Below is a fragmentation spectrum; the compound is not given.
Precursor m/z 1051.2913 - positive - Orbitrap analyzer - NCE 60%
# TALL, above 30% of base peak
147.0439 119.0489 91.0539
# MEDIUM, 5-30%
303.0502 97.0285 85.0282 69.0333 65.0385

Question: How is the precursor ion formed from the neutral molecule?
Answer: [M+H]+
Question: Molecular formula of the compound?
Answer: C47H54O27
Question: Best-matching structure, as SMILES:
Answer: CC1OC(OCC2OC(Oc3c(-c4ccc(O)c(O)c4)oc4cc(O)cc(O)c4c3=O)C(OC(=O)C=Cc3ccc(O)cc3)C(OC3OCC(O)C(O)C3O)C2O)C(O)C(OC2OC(CO)C(O)C(O)C2O)C1O
Question: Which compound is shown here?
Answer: Camelliquercetiside A
Question: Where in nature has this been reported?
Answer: Camellia sinensis
